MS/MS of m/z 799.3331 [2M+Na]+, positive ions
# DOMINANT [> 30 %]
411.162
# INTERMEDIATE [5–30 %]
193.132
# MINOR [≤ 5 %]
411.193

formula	C17H23F3N4O3
instrument	Bruker timsTOF Pro 2
collision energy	60 eV
ccs	261.1
